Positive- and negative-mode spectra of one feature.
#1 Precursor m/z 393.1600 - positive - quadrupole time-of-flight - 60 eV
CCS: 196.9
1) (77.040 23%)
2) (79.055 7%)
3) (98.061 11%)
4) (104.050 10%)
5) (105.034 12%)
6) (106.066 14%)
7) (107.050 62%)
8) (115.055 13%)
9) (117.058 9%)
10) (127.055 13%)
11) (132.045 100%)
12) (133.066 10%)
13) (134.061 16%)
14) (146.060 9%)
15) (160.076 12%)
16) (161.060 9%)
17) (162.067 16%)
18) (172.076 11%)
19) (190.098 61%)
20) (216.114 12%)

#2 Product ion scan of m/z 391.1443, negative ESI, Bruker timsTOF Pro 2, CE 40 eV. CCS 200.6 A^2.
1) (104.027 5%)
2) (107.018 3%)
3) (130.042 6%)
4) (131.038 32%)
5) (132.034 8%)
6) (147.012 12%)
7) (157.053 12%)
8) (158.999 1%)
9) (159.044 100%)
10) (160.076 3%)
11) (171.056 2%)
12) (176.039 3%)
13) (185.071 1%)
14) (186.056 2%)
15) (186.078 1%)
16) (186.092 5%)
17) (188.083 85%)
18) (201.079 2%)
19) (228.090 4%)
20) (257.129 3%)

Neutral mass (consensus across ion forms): 392.1527 from 393.1600 as [M+H]+; 392.1516 from 391.1443 as [M-H]-
{"formula": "C18H24N4O4S", "fragments": "from the [M-H]- precursor, 188.083 C10H10N3O-, 147.012 C5H7O3S-, 131.038 C6H3N4-, 130.042 C7H4N3-, 104.027 C5H2N3-", "smiles": "c1(-c2cn(C3CN(C(=O)CS(=O)(=O)C(C)C)C3)nn2)ccc(OCC)cc1", "name": "1-{3-[4-(4-ethoxyphenyl)-1H-1,2,3-triazol-1-yl]azetidin-1-yl}-2-(propane-2-sulfonyl)ethan-1-one"}
